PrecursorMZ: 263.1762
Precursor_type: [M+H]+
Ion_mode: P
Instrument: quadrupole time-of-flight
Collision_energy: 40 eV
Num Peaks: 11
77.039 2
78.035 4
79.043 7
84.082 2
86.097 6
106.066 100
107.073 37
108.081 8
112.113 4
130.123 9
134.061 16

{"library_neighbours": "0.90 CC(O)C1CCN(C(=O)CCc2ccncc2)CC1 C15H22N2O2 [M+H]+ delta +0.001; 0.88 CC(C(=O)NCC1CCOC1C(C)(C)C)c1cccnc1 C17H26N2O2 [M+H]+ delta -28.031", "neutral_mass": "262.1681", "formula": "C15H22N2O2", "rdbe": "6", "smiles": "CC(C(=O)N1CCCOC(C)(C)C1)c1cccnc1"}
